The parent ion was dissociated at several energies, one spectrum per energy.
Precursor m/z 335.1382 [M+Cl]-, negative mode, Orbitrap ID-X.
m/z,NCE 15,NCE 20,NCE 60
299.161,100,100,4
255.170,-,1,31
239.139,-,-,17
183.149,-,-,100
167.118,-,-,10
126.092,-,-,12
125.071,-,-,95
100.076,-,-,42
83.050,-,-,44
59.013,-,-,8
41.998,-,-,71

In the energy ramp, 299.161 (C14H23N2O5-) starts as the base peak and 183.149 (C10H19N2O-) ends as it.
formula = C14H24N2O5
smiles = CCOC(=O)N1CCC(NC(=O)CC(C)CC(=O)O)CC1
